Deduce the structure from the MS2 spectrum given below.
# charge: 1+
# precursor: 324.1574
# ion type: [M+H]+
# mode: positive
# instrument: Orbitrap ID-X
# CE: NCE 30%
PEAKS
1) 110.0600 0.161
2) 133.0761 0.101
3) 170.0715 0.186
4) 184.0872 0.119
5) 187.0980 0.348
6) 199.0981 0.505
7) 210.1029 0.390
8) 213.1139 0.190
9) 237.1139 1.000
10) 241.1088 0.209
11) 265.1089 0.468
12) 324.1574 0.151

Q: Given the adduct [M+H]+, what is the neutral mass? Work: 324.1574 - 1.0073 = 323.1501 Da.
Considering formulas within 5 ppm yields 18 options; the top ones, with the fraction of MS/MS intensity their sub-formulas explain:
C13H26NO6P +1.1 ppm, 83%
C13H18FN7O2 -1.5 ppm, 84%
C16H17N7O +2.1 ppm, 100%
C15H21F4NO2 -2.2 ppm, 97%
Selected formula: C16H17N7O (error +2.1 ppm, RDBE 12).
Main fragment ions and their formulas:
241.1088 C13H13N4O+, loss of C3H5N3
213.1139 C12H13N4+, loss of C4H5N3O
210.1029 C13H12N3+, loss of C3H6N4O
199.0981 C11H11N4+, loss of C5H7N3O
187.0980 C10H11N4+, loss of C6H7N3O
Matched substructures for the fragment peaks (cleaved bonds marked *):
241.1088 *C1(O)CN(c2cc(C)nc(-c3ccccn3)n2)C1
213.1139 *CN(C*)c1cc(C)nc(-c2ccccn2)n1
187.0980 *N(*)c1cc(C)nc(-c2ccccn2)n1
Candidate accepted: Cc1cc(N2CC(O)(c3cnnn3C)C2)nc(-c2ccccn2)n1, C16H17N7O.
